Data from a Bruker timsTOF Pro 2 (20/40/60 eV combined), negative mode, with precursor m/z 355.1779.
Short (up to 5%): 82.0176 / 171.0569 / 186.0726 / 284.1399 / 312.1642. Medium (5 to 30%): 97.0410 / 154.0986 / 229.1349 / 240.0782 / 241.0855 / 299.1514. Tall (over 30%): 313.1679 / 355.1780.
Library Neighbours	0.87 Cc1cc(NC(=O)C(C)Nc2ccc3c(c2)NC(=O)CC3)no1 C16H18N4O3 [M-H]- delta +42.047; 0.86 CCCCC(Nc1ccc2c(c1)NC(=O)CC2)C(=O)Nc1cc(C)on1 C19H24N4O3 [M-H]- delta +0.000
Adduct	[M-H]-
Candidate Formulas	C19H24N4O3 (+0.9 ppm), C12H21FN10O2 (+5.3 ppm), C16H34ClO4P (-8.8 ppm); 52 CHNOPSFCl formulas within 10 ppm
Formula	C19H24N4O3
Smiles	c1cc(NC(CCCC)C(=O)Nc2cc(C)on2)cc2c1NC(=O)CC2
